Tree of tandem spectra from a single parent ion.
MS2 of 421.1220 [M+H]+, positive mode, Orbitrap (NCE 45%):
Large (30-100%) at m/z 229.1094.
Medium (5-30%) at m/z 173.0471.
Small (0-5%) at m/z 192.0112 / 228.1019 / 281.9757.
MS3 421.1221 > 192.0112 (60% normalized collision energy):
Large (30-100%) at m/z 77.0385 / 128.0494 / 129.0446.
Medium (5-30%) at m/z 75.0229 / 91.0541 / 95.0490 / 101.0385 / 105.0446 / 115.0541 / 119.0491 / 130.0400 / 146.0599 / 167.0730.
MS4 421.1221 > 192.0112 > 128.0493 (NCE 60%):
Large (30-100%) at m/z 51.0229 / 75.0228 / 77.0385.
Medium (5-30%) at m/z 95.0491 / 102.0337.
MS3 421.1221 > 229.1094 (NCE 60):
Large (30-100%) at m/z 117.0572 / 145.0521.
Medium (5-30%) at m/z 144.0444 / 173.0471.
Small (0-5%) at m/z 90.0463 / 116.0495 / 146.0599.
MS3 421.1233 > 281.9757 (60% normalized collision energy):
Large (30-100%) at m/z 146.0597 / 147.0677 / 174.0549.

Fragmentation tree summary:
C23H21N2O4S+ -(C14H15NO2)-> C9H6NO2S+ -(O2S)-> C9H6N+
C23H21N2O4S+ -(C9H6NO2S)-> C14H15NO2+
Question: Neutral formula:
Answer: C23H20N2O4S
Question: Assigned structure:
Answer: CC1(C)CC(=O)c2c(oc3ccc(NS(=O)(=O)c4cccc5cccnc45)cc23)C1
